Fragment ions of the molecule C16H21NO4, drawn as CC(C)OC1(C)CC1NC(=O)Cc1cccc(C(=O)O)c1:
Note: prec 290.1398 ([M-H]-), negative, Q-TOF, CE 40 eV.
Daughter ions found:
91.055:47 94.029:6 116.050:5 117.035:100 134.035:2 135.045:70 161.025:63 184.076:3 204.067:3
CCS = 171.2
